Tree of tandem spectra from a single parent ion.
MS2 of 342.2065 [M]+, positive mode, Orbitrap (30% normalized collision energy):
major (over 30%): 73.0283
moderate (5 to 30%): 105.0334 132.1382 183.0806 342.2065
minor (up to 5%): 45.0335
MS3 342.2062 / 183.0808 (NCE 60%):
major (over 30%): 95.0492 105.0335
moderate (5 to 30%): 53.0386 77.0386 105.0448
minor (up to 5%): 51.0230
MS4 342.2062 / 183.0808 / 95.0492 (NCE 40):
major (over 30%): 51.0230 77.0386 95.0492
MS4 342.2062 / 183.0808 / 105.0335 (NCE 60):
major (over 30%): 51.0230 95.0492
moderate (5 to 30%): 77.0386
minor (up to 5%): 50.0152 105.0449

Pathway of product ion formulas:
C21H28NO3+, minus C8H17NO2 gives C13H11O+, minus C6H6 gives C7H5O+
So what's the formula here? C21H28NO3+. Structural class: Benzene and substituted derivatives / Diphenylmethanes. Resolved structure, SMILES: CC[N+](C)(CC)CCOC(=O)C(O)(c1ccccc1)c1ccccc1. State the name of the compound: Methylbenactyzium.
